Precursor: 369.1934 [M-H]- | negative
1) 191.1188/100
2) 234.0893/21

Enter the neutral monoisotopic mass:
370.2005
Formulas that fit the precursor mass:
C20H26N4O3 (+0.5 ppm), C15H26F4N4O2 (+4.0 ppm), C18H25F3N4O (+7.1 ppm); 55 CHNOPSFCl formulas within 10 ppm
Deduce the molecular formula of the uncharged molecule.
C20H26N4O3
Annotation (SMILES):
c1cnc(OCC)c(CNC(=O)NCC(=O)Nc2c(C)cc(C)cc2C)c1
MS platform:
Bruker timsTOF Pro 2
Which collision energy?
20 eV
CCS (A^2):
193.6
